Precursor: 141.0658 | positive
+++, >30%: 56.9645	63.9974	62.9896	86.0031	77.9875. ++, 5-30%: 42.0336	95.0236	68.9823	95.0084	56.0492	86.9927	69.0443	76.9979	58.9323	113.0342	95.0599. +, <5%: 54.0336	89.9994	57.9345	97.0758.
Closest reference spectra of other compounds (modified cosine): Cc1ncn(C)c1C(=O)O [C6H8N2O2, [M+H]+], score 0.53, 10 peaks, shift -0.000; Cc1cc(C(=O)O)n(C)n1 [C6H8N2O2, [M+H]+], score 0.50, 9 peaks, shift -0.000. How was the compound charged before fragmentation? [M+H]+. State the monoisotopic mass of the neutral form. 140.0586. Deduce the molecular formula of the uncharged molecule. C6H8N2O2. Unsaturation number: 4. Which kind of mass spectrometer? Orbitrap ID-X. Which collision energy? NCE 60.
